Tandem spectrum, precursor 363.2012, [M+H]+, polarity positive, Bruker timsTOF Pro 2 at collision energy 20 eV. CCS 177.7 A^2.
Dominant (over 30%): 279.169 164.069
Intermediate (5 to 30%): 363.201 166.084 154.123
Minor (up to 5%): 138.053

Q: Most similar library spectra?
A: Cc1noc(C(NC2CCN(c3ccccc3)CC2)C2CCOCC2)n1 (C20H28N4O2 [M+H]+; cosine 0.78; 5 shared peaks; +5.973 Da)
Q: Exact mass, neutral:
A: 362.1930
Q: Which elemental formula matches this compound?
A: C16H25F3N4O2
Q: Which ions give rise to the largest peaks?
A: 279.169 C13H22F3N2O+; 166.084 C7H11F3N+; 164.069 C7H9F3N+
Q: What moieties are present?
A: secondary amine; tertiary amine; piperidine; trifluoromethyl
Q: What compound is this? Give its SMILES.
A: Cc1noc(C(NC2CCN(CC(F)(F)F)CC2)C2CCOCC2)n1
